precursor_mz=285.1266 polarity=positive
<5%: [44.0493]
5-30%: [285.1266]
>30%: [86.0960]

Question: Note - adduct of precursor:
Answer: [M+H]+
Question: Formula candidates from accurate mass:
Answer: C11H22F2N2S2 (+0.3 ppm), C13H20N2O3S (-0.5 ppm), C11H22FO5P (+1.5 ppm), C7H21N6O2PS (+3.1 ppm); 15 CHNOPSFCl formulas within 5 ppm
Question: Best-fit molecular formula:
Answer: C13H20N2O3S
Question: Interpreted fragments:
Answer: 86.0960 C5H12N+
Question: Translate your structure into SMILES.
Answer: CCCNC(C)C(=O)Nc1c(C)csc1C(=O)OC
Question: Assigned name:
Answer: Articaine
Question: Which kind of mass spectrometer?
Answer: Orbitrap ID-X
Question: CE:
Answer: NCE 15
